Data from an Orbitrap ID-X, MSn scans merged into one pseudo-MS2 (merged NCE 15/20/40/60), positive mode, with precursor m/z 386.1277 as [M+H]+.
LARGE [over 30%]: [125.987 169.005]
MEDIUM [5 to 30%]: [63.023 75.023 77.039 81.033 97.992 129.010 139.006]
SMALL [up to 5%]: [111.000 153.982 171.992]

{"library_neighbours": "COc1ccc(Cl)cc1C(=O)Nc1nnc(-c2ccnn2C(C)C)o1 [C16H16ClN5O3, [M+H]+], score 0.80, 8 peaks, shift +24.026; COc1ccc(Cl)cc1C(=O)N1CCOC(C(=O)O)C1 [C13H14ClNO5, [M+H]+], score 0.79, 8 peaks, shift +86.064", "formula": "C20H20ClN3O3", "precursor_ion": "C20H21ClN3O3+", "fragments": "169.005 C8H6ClO2+, 125.987 C6H3ClO+, 75.023 C6H3+", "diagnostic_ions": "77.039 = phenyl", "smiles": "COc1ccc(Cl)cc1C(=O)N(Cc1nc(-c2ccccc2)no1)C(C)C"}
